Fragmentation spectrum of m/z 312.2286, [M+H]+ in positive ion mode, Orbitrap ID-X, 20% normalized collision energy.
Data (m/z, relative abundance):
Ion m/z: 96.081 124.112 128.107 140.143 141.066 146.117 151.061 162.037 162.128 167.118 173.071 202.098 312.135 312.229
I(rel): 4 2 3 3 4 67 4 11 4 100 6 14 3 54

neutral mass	311.2209
precursor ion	C16H30N3O3+
formula	C16H29N3O3
smiles	COCC1(O)CCN(C(=O)NC2CCN(C3CC3)CC2)CC1
